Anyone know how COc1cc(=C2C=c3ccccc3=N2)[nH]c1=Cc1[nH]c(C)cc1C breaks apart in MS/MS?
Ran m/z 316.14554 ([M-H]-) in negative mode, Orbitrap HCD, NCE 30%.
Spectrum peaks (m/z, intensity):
301.12079 = 100 <C19H15N3O->, 286.09811 = 9 <C18H12N3O->, 284.11774 = 8 <C19H14N3->
